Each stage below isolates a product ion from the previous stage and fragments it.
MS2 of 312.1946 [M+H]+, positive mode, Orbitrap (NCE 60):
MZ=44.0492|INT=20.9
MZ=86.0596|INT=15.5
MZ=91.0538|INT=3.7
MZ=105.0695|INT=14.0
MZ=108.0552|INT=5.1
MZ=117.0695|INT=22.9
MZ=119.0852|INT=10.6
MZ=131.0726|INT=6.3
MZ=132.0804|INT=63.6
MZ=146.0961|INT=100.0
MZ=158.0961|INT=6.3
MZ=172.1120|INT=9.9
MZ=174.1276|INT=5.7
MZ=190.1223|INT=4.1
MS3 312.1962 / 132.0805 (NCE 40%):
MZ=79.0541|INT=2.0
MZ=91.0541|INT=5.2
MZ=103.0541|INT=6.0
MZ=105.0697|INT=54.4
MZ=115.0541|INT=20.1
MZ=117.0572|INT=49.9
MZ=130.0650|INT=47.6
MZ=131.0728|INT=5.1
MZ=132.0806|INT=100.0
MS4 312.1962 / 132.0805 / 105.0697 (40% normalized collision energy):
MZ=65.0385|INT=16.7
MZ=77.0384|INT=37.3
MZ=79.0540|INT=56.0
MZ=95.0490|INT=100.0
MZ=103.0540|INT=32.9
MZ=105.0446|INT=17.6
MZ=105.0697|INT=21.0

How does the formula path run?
C20H26NO2+, minus C11H16O2 gives C9H10N+, minus CHN gives C8H9+
{"formula": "C20H25NO2", "smiles": "Cc1cccc(C)c1OCC(O)CN1CCc2ccccc2C1"}
